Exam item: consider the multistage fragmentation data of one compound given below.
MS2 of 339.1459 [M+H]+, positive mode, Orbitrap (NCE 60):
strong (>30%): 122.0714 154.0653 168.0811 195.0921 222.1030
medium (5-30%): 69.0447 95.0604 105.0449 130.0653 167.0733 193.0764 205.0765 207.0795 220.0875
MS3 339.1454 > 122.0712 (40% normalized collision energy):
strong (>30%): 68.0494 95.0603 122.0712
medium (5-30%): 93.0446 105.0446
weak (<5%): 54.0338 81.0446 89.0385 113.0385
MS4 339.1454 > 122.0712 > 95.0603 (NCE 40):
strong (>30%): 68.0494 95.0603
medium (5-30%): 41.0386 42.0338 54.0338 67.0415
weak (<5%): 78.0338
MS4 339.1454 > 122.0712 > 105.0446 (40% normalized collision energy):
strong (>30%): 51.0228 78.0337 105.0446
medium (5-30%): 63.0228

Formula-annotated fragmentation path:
C18H19N4O3+ -(C12H11NO3)-> C6H8N3+ -(CHN)-> C5H7N2+
C18H19N4O3+ -(C12H11NO3)-> C6H8N3+ -(H3N)-> C6H5N2+
1. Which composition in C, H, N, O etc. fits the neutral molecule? C18H18N4O3
2. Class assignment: Organoheterocyclic compounds > Imidazopyridines
3. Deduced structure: O=C(O)CCC(=O)N1CCc2[nH]cnc2C1c1cccc2[nH]ccc12
